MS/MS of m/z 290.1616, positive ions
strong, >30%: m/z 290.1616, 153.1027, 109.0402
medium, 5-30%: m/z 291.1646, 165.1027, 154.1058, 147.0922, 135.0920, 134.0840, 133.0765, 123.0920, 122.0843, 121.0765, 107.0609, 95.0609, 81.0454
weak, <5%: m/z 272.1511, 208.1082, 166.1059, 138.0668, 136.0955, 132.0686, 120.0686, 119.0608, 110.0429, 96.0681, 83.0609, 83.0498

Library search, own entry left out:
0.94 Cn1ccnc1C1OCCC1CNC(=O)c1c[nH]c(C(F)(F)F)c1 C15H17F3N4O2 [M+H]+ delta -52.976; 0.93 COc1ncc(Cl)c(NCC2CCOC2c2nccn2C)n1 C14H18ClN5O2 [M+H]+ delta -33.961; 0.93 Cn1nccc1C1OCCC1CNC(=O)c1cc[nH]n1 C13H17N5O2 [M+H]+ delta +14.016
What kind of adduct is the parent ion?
[M+H]+
Neutral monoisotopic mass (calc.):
289.1539
Anyone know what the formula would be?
C14H19N5O2
Fragmentation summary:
165.1027 C9H13N2O+; 153.1027 C8H13N2O+; 135.0920 C8H11N2+; 133.0765 C8H9N2+; 123.0920 C7H11N2+; 122.0843 C7H10N2+; 109.0402 C5H5N2O+; 107.0609 C6H7N2+
Functional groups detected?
amide; imidazole
Tentative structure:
n1ccn(C)c1C1OCCC1CNC(=O)c1c[nH]c(C)n1
Which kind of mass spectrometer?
Bruker timsTOF Pro 2
CE:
stepped 20/40/60 eV
Collision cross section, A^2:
168.2
